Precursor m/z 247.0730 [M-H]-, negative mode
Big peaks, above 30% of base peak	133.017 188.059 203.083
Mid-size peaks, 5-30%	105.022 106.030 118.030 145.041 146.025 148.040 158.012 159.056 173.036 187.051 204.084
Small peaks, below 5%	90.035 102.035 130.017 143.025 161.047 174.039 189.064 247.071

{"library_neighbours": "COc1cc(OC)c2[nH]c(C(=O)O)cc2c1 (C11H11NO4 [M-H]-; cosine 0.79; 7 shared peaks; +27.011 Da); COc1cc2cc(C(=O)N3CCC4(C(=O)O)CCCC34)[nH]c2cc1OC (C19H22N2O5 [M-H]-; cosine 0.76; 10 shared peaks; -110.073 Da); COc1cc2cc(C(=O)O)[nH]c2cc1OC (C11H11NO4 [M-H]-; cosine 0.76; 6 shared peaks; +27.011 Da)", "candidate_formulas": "C12H12N2O4 (+2.3 ppm), C15H11F3 (-4.1 ppm), C12H15ClF2O (+9.4 ppm); 19 CHNOPSFCl formulas within 10 ppm", "formula": "C12H12N2O4", "fragments": "203.083 C11H11N2O2-; 188.059 C10H8N2O2-; 173.036 C9H5N2O2-", "rdbe": "8", "groups": "carboxylic acid; methoxy; benzene ring; pyrazole", "smiles": "[nH]1nc(-c2ccc(OC)c(OC)c2)cc1C(=O)O", "instrument": "Bruker timsTOF Pro 2", "collision_energy": "20/40/60 eV combined"}
